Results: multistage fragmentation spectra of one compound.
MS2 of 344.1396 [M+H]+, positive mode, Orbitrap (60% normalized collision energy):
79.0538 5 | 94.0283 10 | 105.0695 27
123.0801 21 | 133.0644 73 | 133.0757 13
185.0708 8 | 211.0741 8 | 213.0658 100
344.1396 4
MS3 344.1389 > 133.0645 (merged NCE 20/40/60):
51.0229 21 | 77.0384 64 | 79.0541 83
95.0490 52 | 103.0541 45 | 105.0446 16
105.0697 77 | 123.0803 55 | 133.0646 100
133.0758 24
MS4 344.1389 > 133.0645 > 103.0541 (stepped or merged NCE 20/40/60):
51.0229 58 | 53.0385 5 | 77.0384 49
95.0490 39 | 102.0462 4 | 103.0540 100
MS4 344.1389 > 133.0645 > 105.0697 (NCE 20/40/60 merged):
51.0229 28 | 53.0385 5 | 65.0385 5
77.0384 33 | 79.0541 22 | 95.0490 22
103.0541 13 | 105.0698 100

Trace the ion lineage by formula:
C21H18N3O2+ -(C12H9N3O)-> C9H9O+ -(CH2O)-> C8H7+
C21H18N3O2+ -(C12H9N3O)-> C9H9O+ -(CO)-> C8H9+
FORMULA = C21H17N3O2
SMILES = Cc1cc(C)cc(C(=O)Nc2ccc(-c3nc4ncccc4o3)cc2)c1
